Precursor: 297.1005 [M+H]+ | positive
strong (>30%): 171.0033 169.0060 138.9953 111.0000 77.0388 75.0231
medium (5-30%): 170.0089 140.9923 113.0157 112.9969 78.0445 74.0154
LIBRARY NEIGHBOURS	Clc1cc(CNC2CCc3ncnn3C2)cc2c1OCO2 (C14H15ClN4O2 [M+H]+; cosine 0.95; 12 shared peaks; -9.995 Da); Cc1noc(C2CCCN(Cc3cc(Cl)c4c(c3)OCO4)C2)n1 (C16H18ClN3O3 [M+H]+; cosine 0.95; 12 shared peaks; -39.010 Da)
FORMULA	C14H17ClN2O3
PRECURSOR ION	C14H18ClN2O3+
DIAGNOSTIC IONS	77.0388 = phenyl
SMILES	NC(=O)C1CCN(Cc2cc(Cl)c3c(c2)OCO3)CC1
INSTRUMENT	Bruker timsTOF Pro 2
COLLISION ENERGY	60 eV
CCS	166.9
